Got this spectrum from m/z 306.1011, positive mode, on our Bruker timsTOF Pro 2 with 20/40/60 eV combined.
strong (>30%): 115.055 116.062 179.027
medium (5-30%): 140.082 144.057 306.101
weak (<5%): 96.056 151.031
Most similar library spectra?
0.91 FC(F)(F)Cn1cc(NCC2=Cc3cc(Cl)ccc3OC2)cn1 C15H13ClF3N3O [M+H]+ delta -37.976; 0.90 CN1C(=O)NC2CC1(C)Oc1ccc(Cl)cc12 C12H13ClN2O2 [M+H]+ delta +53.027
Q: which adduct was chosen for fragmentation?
[M+H]+
What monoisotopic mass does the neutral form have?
305.0931
What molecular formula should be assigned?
C15H16ClN3O2
Any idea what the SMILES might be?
OCCn1cc(NCC2=Cc3cc(Cl)ccc3OC2)cn1
